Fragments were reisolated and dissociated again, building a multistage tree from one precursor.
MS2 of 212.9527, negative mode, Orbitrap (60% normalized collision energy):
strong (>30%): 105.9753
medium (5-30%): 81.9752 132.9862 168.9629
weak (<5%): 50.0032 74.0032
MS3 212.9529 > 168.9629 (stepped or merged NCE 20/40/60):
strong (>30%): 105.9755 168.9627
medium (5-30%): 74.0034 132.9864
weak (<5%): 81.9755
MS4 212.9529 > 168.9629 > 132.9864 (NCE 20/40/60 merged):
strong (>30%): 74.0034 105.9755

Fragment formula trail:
C7H2ClN2O2S- -(CO2)-> C6H2ClN2S- -(ClH)-> C6HN2S-
How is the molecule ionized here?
[M-H]-
Which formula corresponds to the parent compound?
C7H3ClN2O2S
Compound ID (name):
4-CHLOROTHIENO[2,3-D]PYRIMIDINE-6-CARBOXYLIC ACID
Candidate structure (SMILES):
c12ncnc(Cl)c1cc(C(=O)O)s2
